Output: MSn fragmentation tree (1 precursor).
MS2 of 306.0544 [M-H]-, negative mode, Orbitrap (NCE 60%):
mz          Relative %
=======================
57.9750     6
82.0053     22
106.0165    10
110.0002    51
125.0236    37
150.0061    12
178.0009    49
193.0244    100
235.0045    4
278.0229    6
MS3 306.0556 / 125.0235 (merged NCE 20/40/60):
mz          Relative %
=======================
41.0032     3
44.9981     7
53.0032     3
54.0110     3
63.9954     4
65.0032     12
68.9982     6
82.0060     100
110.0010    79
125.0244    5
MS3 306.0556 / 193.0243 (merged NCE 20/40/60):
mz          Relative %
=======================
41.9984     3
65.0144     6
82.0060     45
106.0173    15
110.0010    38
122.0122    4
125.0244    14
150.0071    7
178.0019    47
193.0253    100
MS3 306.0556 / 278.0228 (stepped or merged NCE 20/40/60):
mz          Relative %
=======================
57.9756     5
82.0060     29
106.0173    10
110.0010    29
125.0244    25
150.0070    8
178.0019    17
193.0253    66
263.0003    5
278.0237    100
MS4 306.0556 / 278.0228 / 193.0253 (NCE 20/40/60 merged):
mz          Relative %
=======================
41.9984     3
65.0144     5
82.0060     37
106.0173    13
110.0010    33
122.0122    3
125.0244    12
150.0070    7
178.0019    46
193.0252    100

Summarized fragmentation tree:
C13H12N3O4S-, minus C7H7N3OS gives C6H5O3-
C13H12N3O4S-, minus C2H4 gives C11H8N3O4S-
1. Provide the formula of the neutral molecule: C13H13N3O4S
2. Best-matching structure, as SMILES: COc1coc(C(=O)Nc2nnc(C3CCC3)s2)cc1=O
